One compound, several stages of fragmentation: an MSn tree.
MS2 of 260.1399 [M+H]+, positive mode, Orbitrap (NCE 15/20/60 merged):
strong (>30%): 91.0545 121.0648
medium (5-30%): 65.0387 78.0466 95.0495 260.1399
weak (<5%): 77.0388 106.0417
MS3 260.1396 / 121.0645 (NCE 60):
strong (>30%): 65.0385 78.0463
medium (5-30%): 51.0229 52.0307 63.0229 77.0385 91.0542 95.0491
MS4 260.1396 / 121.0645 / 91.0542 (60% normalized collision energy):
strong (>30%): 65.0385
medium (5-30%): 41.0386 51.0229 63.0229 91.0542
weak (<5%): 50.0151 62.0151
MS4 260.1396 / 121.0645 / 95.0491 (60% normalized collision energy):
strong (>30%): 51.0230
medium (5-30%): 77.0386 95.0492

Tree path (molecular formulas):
C14H18N3O2+, minus C6H9N3O gives C8H9O+, minus CH2O gives C7H7+
C14H18N3O2+, minus C6H9N3O gives C8H9O+, minus C2H2 gives C6H7O+
1. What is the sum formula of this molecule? C14H17N3O2
2. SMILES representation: [nH]1ncc(C)c1C(=O)N(C)Cc1cccc(OC)c1
